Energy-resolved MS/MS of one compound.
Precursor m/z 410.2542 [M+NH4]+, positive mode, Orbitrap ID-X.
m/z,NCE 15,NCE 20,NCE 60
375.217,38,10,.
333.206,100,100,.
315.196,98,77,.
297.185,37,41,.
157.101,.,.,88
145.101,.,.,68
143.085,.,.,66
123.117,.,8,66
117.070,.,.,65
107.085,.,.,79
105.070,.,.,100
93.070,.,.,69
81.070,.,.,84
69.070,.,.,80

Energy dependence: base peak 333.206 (C20H29O4+) at low CE -> 105.070 (C8H9+) at high CE.
FRAGMENTS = 375.217 C22H31O5+; 333.206 C20H29O4+; 315.196 C20H27O3+; 297.185 C20H25O2+; 157.101 C12H13+; 145.101 C11H13+; 143.085 C11H11+; 123.117 C9H15+
FORMULA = C22H32O6
NP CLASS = Terpenoids / Diterpenoids / Labdane diterpenoids
SMILES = O=CC1=CC(O)C2C(C)(C)CCCC2(C)C1CCC(=CC(=O)O)COC(C)=O
REPORTED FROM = Acritopappus confertus
